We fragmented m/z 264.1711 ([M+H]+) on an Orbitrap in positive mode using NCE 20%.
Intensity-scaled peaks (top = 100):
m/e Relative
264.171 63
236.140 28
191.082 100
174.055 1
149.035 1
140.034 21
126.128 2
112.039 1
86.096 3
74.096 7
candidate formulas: C7H21N9S (-0.9 ppm), C14H21N3O2 (+1.7 ppm), C12H26NO3P (-4.6 ppm); 5 CHNOPSFCl formulas within 5 ppm
formula: C14H21N3O2
name: 6-[3-(diethylamino)pyrrolidine-1-carbonyl]-1,2-dihydropyridin-2-one
smiles: CCN(CC)C1CCN(C(=O)c2cccc(=O)[nH]2)C1
